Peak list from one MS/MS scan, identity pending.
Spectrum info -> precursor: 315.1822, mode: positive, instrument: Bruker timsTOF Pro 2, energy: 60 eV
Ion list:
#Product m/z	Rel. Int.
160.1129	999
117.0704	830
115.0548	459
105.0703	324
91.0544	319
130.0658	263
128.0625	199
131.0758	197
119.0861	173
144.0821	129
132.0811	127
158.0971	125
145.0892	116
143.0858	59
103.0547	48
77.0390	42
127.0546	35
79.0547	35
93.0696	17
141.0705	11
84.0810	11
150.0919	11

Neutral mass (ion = [M+H]+): 315.1822 - 1.0073 = 314.1749 Da.
Formula: C17H22N4O2, +2.1 ppm, RDBE 9 (one of 28 candidates at 10 ppm).
The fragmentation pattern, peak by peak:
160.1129 C11H14N+, loss of C6H9N3O2
144.0821 C10H10N+, loss of C7H13N3O2
130.0658 C9H8N+, loss of C8H15N3O2
128.0625 C10H8+, loss of C7H15N4O2
119.0861 C9H11+, loss of C8H12N4O2
117.0704 C9H9+, loss of C8H14N4O2
115.0548 C9H7+, loss of C8H16N4O2
105.0703 C8H9+, loss of C9H14N4O2
91.0544 C7H7+, loss of C10H16N4O2; benzyl/tropylium
Fragments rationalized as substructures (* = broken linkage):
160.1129 *C(C)N1CCc2ccccc2C1
144.0821 *C(*)N1CCc2ccccc2C1
130.0658 *N1CCc2ccccc2C1
119.0861 *CCc1ccccc1C*
It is N-[1-(3-methyl-1,2,4-oxadiazol-5-yl)ethyl]-2-(1,2,3,4-tetrahydroisoquinolin-2-yl)propanamide, C17H22N4O2; SMILES string Cc1noc(C(C)NC(=O)C(C)N2CCc3ccccc3C2)n1.
